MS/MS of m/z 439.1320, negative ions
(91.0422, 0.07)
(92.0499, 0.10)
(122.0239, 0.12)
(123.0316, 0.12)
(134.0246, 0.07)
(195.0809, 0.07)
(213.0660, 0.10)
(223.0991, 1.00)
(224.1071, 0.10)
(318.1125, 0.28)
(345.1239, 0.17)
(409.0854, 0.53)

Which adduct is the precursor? [M-H]-. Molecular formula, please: C23H24N2O5S. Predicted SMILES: COc1ccc(OC)c(NS(=O)(=O)c2ccc(NC(=O)CCc3ccccc3)cc2)c1. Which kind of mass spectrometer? Orbitrap ID-X. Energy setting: 60% (normalized).
